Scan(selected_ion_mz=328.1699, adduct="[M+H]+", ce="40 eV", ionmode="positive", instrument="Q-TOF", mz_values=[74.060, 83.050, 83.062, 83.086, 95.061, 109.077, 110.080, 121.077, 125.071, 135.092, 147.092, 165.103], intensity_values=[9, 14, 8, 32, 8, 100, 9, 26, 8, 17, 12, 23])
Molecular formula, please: C15H25N3O3S
Please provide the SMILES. Cn1nccc1C1CC(NS(=O)(=O)CC2CCCC2)CCO1
